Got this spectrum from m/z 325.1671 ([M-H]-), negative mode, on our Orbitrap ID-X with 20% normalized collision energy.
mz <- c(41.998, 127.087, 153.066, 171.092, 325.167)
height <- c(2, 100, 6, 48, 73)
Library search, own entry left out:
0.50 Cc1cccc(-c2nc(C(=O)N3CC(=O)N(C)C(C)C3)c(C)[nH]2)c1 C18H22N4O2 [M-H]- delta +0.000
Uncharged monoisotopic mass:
326.1743
From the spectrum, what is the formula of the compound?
C18H22N4O2
Precursor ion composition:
C18H21N4O2-
Main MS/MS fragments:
171.092 C11H11N2-; 153.066 C7H9N2O2-; 127.087 C6H11N2O-
Functional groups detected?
amide, urea, benzene ring, pyridine, piperidine
SMILES:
CCc1cc(NC(=O)N2CCCC(C(N)=O)C2)c2ccccc2n1
